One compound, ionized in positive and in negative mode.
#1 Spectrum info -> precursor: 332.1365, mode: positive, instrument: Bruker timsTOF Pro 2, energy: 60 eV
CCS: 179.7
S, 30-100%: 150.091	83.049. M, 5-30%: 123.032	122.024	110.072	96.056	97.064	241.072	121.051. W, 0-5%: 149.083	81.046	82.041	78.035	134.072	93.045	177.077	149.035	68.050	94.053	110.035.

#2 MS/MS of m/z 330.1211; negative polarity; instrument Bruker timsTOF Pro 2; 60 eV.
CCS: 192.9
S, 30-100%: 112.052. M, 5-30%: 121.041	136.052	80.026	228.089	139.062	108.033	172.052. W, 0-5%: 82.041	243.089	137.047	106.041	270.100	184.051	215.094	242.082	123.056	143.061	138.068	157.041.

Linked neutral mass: 331.1292 from 332.1365 as [M+H]+, 331.1284 from 330.1211 as [M-H]-
Which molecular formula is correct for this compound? C15H17N5O4
Dominant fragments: from the [M-H]- precursor, 228.089 C11H10N5O-; 136.052 C6H6N3O-; 121.041 C6H5N2O-; 112.052 C4H6N3O-; 80.026 C3H2N3-
Inferred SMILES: COCc1nc2n(n1)CCCC2NC(=O)c1ccc(C(=O)O)cn1
